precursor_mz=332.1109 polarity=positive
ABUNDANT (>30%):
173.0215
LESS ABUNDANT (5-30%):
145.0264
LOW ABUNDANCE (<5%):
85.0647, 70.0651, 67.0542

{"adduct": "[M+H]+", "candidate_formulas": "C15H16F3NO4 (+1.5 ppm), C9H20F2N5O2PS (-2.2 ppm), C14H18FNO7 (-9.4 ppm); 64 CHNOPSFCl formulas within 10 ppm", "formula": "C15H16F3NO4", "precursor_ion": "C15H17F3NO4+", "fragments": "173.0215 C8H4F3O+, 145.0264 C7H4F3+", "groups": "carboxylic acid, amide, benzene ring, trifluoromethyl", "smiles": "OC(=O)CN(C(=O)c1cccc(C(F)(F)F)c1)C1CCOCC1", "instrument": "Bruker timsTOF Pro 2", "collision_energy": "40 eV", "ccs": "170.1"}
